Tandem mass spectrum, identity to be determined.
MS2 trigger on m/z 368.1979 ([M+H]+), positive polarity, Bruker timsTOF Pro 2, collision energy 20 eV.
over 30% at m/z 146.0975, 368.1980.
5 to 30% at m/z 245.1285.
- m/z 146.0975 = C10H12N+
- Formula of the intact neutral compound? C21H25N3O3
- List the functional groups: amide, methoxy, tertiary amine, benzene ring
- SMILES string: COc1cccc(NC(=O)CN(C)C(=O)CN2CCc3ccccc3C2)c1
- So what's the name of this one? N-(3-methoxyphenyl)-2-[N-methyl-2-(1,2,3,4-tetrahydroisoquinolin-2-yl)acetamido]acetamide
